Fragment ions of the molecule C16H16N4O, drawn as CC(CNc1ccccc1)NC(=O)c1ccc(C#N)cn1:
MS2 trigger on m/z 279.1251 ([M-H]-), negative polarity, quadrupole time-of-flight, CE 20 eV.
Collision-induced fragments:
> 279.1249   100% C16H15N4O-
> 146.0718   45% C8H8N3-
> 103.0301   27% C6H3N2-
> 175.0858   27% C10H11N2O-
> 92.0513   6% C6H6N-
> 174.0700   3%
